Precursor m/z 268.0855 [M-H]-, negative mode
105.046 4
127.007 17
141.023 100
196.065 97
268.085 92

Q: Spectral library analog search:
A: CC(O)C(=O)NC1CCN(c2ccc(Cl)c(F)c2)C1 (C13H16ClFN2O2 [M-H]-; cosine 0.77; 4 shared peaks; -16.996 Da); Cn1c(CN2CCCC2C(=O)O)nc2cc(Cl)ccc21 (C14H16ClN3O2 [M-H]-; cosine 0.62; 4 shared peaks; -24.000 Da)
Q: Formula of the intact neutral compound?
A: C12H16ClN3O2
Q: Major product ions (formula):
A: 196.065 C9H11ClN3-, 141.023 C6H6ClN2-, 127.007 C5H4ClN2-
Q: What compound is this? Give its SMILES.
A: O=C(O)CCN1CCN(c2ccc(Cl)cn2)CC1
Q: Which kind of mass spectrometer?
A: Bruker timsTOF Pro 2
Q: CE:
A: stepped 20/40/60 eV
Q: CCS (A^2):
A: 172.1
